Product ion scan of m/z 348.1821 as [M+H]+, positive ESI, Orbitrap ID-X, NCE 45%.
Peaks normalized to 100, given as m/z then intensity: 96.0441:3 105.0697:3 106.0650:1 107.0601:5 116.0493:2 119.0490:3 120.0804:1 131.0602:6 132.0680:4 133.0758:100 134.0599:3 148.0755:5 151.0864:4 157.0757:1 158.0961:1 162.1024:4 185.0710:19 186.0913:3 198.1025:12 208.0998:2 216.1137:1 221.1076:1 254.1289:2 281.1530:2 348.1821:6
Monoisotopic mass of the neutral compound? 347.1746
What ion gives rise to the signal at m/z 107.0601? C6H7N2+
Predicted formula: C20H21N5O
Enter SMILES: CN(C(=O)c1ccc(Cn2ccnc2)cc1)C1CN(c2ccccn2)C1
